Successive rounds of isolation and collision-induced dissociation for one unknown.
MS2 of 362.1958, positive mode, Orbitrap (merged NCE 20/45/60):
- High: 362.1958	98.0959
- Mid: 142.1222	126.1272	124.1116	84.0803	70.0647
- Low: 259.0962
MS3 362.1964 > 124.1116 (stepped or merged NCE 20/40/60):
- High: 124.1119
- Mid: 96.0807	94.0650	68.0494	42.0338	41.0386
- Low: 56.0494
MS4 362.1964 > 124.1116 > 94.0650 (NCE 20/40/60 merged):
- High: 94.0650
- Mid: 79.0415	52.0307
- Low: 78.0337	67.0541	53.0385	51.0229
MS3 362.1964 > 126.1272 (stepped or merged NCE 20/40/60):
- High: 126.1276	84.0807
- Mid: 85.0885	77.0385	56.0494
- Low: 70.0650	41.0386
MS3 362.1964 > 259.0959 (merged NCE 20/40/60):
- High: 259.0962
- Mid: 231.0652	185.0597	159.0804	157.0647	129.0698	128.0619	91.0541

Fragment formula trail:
C20H28NO5+ -(C12H14O5)-> C8H14N+ -(C2H6)-> C6H8N+
C20H28NO5+ -(C12H12O5)-> C8H16N+
C20H28NO5+ -(C5H13NO)-> C15H15O4+
adduct: [M+H]+
formula: C20H27NO5
smiles: CCOC(=O)c1oc2cccc(OCC(O)CN3CCCCC3)c2c1C
